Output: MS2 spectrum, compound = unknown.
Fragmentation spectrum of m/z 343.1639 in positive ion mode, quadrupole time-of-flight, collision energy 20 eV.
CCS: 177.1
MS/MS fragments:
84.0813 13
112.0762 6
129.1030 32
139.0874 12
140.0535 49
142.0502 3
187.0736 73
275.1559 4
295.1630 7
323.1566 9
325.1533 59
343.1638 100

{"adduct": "[M+H]+", "formula": "C17H21F3N2O2", "smiles": "CC(C)(C(=O)NC1CCCCNC1=O)c1cccc(C(F)(F)F)c1"}
